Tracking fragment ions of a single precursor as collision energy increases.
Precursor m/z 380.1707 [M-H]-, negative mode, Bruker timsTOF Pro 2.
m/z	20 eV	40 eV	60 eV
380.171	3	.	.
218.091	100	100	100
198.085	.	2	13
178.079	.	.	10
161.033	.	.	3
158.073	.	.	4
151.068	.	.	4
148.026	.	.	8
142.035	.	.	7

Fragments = 218.091 C9H11F3N3-; 198.085 C9H10F2N3-; 178.079 C9H9FN3-
Formula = C18H22F3N5O
Smiles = C1CCN(C(=O)NCc2cc(C)nc(C)c2)CC1c1ncc(C(F)(F)F)[nH]1
